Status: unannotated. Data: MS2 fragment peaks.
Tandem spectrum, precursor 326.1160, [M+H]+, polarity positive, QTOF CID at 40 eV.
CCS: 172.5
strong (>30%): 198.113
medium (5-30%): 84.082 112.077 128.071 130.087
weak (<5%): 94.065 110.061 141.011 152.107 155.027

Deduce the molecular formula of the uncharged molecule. C16H20ClNO4. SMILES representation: O=C(O)C1CCCN(C(=O)CCCOc2ccccc2Cl)C1.
